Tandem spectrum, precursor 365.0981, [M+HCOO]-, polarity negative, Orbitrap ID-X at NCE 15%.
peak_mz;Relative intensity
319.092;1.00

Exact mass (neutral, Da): 320.0997. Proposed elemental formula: C14H11F3N6. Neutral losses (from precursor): CH2O2 (formic acid from the adduct) to 319.092. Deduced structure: FC(F)(F)c1cccc(CNc2cc(-n3cncn3)ncn2)c1.
